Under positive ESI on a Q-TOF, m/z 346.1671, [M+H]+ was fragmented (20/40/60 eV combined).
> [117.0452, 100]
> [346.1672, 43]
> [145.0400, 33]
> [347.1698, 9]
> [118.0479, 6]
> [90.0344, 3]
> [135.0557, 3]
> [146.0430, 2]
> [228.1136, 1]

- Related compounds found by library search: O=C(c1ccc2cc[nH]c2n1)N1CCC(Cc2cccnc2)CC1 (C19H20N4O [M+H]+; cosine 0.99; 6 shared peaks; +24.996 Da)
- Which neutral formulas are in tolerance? C17H20FN5O2 (-0.8 ppm), C20H19N5O (+2.5 ppm), C20H27NS2 (+3.9 ppm), C13H24N5O4P (+9.4 ppm); 46 CHNOPSFCl formulas within 10 ppm
- Molecular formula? C20H19N5O
- Annotated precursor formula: C20H20N5O+
- Note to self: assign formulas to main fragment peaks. 145.0400 C8H5N2O+, 117.0452 C7H5N2+, 90.0344 C6H4N+
- Top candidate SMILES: O=C(c1ccc2cc[nH]c2n1)N1CCC(c2c[nH]c3ncccc23)CC1
